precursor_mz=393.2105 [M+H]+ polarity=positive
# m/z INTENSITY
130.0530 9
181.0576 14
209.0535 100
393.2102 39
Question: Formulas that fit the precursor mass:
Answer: C20H26F2N4O2 (+2.1 ppm), C16H31F3O7 (+2.6 ppm), C23H33FS2 (+6.3 ppm), C13H31F3N6S2 (+7.3 ppm), C12H28N10O3S (-8.8 ppm); 76 CHNOPSFCl formulas within 10 ppm
Question: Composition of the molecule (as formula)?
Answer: C20H26F2N4O2
Question: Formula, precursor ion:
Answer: C20H27F2N4O2+
Question: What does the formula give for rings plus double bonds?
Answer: 9
Question: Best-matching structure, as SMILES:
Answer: CC1CN(C2CCN(C(=O)c3ccc4c(c3)nc(C(F)F)n4C)CC2)CCO1
Question: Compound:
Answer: 2-(difluoromethyl)-1-methyl-5-[4-(2-methylmorpholin-4-yl)piperidine-1-carbonyl]-1H-1,3-benzodiazole
Question: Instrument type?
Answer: Bruker timsTOF Pro 2
Question: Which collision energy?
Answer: stepped 20/40/60 eV
Question: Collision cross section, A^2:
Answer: 193.2
